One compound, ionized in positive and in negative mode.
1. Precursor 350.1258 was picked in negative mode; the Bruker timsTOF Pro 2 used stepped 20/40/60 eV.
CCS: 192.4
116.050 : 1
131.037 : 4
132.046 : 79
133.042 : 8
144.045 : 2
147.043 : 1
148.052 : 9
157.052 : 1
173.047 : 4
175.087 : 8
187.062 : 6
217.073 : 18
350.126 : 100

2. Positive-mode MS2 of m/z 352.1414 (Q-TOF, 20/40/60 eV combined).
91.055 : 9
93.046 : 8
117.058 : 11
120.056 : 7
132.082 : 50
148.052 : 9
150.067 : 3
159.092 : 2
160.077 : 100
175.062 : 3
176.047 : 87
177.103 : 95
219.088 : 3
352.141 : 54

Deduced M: 351.1331 from 350.1258 as [M-H]-; 351.1341 from 352.1414 as [M+H]+.
FORMULA: C18H17N5O3
FRAGMENTS: from the [M-H]- precursor, 217.073 C10H9N4O2-; 175.087 C10H11N2O-; 148.052 C7H6N3O-; 133.042 C7H5N2O-; 132.046 C8H6NO-
SMILES: Cn1ncc2c(O)c(C(=O)NCCN3C(=O)Cc4ccccc43)cnc21
NAME: 4-hydroxy-1-methyl-N-[2-(2-oxo-2,3-dihydro-1H-indol-1-yl)ethyl]-1H-pyrazolo[3,4-b]pyridine-5-carboxamide
